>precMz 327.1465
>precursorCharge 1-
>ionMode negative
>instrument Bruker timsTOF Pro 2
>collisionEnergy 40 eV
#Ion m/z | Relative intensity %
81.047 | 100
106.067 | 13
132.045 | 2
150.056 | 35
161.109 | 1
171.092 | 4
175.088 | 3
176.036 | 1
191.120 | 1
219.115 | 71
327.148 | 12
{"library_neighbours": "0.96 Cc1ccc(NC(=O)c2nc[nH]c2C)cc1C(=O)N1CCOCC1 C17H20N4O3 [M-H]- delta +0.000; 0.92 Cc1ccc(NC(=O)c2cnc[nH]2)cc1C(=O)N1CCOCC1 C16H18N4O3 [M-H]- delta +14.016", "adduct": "[M-H]-", "neutral_mass": "328.1535", "candidate_formulas": "C17H20N4O3 (+0.7 ppm), C10H20N10OS (-1.4 ppm), C12H23F3N4OS (-2.1 ppm), C16H24O7 (+4.8 ppm); 45 CHNOPSFCl formulas within 10 ppm", "formula": "C17H20N4O3", "fragments": "219.115 C12H15N2O2-, 171.092 C11H11N2-, 106.067 C7H8N-, 81.047 C4H5N2-", "smiles": "Cc1nc(C(=O)Nc2ccc(C)c(C(=O)N3CCOCC3)c2)c[nH]1"}
